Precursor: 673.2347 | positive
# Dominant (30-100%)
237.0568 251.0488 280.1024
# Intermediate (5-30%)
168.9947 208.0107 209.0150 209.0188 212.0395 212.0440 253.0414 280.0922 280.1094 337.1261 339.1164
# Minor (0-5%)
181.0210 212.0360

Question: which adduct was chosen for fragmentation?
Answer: [2M+H]+
Question: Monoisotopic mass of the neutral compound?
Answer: 336.1144
Question: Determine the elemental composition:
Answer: C16H20N2O4S
Question: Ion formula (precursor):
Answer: C32H41N4O8S2+
Question: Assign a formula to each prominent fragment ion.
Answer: 251.0488 C11H11N2O3S+, 237.0568 C12H13O3S+, 168.9947 C7H5O3S+
Question: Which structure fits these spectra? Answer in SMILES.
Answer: O=C1CN(C(=O)c2ccc(S(=O)(=O)C3CCCC3)cc2)CCN1
Question: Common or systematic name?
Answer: 4-[4-(cyclopentanesulfonyl)benzoyl]piperazin-2-one
Question: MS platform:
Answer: Bruker timsTOF Pro 2
Question: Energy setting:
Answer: 60 eV
Question: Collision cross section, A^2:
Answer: 246.5
